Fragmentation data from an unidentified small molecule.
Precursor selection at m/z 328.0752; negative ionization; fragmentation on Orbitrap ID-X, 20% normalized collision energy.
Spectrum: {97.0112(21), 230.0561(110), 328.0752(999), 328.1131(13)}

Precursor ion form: [M-H]-. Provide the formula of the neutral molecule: C16H15N3O3S. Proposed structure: CCOC(=O)c1cnn2ccc(NC(=O)c3cc(C)cs3)cc12.
